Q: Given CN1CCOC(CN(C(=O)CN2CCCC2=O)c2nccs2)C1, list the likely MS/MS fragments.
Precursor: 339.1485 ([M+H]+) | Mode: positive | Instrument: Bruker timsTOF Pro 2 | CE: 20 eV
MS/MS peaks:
214.1015/100.0 (C9H16N3OS+) | 339.1489/89.5 (C15H23N4O3S+) | 126.0557/22.8 (C6H8NO2+) | 98.0607/15.2 (C5H8NO+)
